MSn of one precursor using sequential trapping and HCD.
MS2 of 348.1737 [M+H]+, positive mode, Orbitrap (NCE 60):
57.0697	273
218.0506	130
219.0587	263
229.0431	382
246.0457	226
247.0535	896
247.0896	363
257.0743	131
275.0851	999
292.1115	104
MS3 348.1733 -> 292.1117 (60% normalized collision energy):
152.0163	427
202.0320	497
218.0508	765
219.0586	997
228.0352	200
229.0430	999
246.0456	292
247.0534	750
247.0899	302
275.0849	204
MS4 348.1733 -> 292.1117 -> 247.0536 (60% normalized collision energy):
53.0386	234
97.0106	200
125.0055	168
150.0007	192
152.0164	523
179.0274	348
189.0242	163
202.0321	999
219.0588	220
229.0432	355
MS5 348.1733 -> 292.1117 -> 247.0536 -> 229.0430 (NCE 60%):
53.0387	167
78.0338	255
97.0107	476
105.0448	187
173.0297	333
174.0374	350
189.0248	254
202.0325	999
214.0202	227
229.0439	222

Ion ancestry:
C18H26N3O2S+ -(C4H8)-> C14H18N3O2S+ -(C2H7N)-> C12H11N2O2S+ -(H2O)-> C12H9N2OS+
Chemical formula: C18H25N3O2S. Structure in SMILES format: CCOc1ccc2nc(N3CCC(C(=O)NC(C)(C)C)C3)sc2c1.
